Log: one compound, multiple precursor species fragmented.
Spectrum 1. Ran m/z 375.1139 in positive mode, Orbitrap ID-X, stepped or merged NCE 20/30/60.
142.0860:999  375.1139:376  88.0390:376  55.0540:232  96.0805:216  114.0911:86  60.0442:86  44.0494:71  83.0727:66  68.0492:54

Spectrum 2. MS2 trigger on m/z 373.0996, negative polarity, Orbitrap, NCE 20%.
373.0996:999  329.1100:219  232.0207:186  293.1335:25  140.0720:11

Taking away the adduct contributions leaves 374.1066 from 375.1139 as [M+H]+; 374.1069 from 373.0996 as [M-H]-.
{"formula": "C16H23ClN2O4S", "fragments": "from the [M-H]- precursor, 329.1100 C15H22ClN2O2S-; 232.0207 C9H11ClNO2S-", "smiles": "CC(C)c1ccc(Cl)c(S(=O)(=O)NC2CCN(CC(=O)O)CC2)c1"}
